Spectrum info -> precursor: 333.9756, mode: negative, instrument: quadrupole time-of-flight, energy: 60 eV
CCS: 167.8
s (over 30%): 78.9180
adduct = [M-H]-
formula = C11H14BrNO4S
fragments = 78.9180 Br-
diagnostic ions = 78.9180 = bromide
rdbe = 5
smiles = O=S(=O)(NCCC)c1cc(Br)cc(C(=O)O)c1C
